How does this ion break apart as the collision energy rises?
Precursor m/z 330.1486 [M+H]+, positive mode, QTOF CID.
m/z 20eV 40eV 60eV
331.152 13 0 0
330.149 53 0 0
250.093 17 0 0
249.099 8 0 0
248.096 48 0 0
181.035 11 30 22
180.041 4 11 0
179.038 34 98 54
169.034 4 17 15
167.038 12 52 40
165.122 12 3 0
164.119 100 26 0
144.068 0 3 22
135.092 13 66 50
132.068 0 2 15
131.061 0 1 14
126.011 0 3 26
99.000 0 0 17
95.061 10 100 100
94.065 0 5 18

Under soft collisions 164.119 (C9H14N3+) leads; under hard collisions 95.061 (C5H7N2+) leads.
{"fragments": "248.096 C13H15ClN3+, 179.038 C9H8ClN2+, 167.038 C8H8ClN2+, 164.119 C9H14N3+, 144.068 C9H8N2+, 135.092 C8H11N2+, 132.068 C8H8N2+, 131.061 C8H7N2+", "formula": "C17H20ClN5", "smiles": "Cn1cc(C2CCCN2Cc2nc3cc(Cl)ccc3n2C)cn1"}
